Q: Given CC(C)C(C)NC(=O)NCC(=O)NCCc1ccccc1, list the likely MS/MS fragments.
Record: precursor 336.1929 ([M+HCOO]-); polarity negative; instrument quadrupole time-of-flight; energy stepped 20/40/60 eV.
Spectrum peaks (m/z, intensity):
```text
{73.041, 0.039} (C2H5N2O-)
{91.055, 0.152} (C7H7-)
{177.103, 1.000} (C10H13N2O-)
{290.187, 0.329} (C16H24N3O2-)
```
